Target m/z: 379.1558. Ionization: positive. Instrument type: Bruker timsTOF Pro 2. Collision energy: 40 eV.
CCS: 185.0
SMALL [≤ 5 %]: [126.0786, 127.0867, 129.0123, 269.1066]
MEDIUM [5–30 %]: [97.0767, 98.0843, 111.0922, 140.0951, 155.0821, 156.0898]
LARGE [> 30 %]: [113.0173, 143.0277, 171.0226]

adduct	[M+H]+
neutral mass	378.1474
precursor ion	C16H23N6O3S+
fragments	171.0226 C6H7N2O2S+, 143.0277 C5H7N2OS+, 113.0173 C4H5N2S+, 98.0843 C5H10N2+, 97.0767 C5H9N2+
formula	C16H22N6O3S
rdbe	9
groups	amide, tertiary amine, piperazine
smiles	Cc1nnc(COCC(=O)N2CCN(C)C(c3nc(C4CC4)no3)C2)s1
